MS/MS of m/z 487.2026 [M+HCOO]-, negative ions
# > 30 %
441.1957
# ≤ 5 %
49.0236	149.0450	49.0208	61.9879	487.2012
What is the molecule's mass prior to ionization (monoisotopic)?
442.2050
Which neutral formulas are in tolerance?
C23H27F5N2O (+0.1 ppm), C31H26N2O (-0.3 ppm), C23H28ClFN6 (-0.9 ppm), C18H34O12 (-1.4 ppm), C21H32F5O2P (-3.6 ppm); 77 CHNOPSFCl formulas within 5 ppm
Elemental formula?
C18H34O12
Which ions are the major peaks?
441.1957 C18H33O12-
Which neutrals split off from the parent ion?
CH2O2 (formic acid from the adduct) to 441.1957
Chemical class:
Fatty acyl glycosides
What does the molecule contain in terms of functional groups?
alcohol; glycoside
Which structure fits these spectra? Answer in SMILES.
CC(C)C(O)(CO)CCOC1OC(COC2OCC(O)(CO)C2O)C(O)C(O)C1O
Which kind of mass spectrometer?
Orbitrap ID-X
Which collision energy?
15% (normalized)
